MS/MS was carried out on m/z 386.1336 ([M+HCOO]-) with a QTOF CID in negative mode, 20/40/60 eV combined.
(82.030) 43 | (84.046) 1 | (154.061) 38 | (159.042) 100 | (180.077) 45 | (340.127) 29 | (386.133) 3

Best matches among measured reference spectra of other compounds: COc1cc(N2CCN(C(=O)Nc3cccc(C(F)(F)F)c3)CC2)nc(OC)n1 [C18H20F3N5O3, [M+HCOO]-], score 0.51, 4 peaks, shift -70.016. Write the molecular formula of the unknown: C16H18F3N3O2. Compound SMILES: Cc1cc(CNC(=O)NC(C)Cc2ccc(C(F)(F)F)cc2)no1. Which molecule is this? 3-[(5-methyl-1,2-oxazol-3-yl)methyl]-1-{1-[4-(trifluoromethyl)phenyl]propan-2-yl}urea.
